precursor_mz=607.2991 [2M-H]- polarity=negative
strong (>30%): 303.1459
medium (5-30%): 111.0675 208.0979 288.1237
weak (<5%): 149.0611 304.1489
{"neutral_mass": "304.1535", "formula": "C15H20N4O3", "fragments": "303.1459 C15H19N4O3-; 208.0979 C11H14NO3-; 111.0675 C4H7N4-", "smiles": "COc1ccc(CCC(=O)NCc2n[nH]c(C)n2)cc1OC", "instrument": "Bruker timsTOF Pro 2", "collision_energy": "20/40/60 eV combined", "ccs": "236.8"}
